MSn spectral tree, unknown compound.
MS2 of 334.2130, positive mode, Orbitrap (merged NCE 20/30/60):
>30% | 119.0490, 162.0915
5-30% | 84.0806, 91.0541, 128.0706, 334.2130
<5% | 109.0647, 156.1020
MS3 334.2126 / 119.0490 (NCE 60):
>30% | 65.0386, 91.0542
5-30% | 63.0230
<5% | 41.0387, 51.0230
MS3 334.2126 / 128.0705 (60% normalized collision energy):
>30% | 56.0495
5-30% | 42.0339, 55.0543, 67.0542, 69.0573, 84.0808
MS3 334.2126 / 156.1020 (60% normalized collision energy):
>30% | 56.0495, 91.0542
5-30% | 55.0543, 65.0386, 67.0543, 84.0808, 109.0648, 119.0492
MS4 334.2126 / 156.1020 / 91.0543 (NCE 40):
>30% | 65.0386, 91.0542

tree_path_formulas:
C18H28N3O3+, minus C10H21N3O2 gives C8H7O+
C18H28N3O3+, minus C12H18N2O gives C6H10NO2+
C18H28N3O3+, minus C10H14N2O gives C8H14NO2+, minus CH7NO2 gives C7H7+
1. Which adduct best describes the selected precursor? [M+H]+
2. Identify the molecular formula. C18H27N3O3
3. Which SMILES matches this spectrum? C(CNC(=O)c1ccccc1C)NC1CCN(C(=O)OCC)CC1
